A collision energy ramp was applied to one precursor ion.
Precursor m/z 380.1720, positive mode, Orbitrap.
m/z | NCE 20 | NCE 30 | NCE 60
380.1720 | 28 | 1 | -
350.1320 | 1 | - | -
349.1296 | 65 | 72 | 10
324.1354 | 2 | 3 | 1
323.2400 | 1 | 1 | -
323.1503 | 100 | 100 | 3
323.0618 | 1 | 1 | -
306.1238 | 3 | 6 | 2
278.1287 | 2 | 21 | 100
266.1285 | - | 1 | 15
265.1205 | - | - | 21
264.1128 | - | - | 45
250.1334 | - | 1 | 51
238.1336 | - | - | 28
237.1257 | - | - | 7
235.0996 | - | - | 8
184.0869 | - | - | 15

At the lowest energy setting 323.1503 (C18H19N4O2+) is the base peak; at the highest, 278.1287 (C17H16N3O+) is.
Q: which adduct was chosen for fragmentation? [M+H]+. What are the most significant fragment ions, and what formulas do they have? 349.1296 C19H17N4O3+, 323.1503 C18H19N4O2+, 278.1287 C17H16N3O+, 266.1285 C16H16N3O+, 264.1128 C16H14N3O+, 250.1334 C16H16N3+, 238.1336 C15H16N3+. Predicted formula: C20H21N5O3. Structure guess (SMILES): CNC(=O)NC(=O)Cn1c2c(c(=O)n3nc(-c4cccc(C)c4)cc13)CCC2.
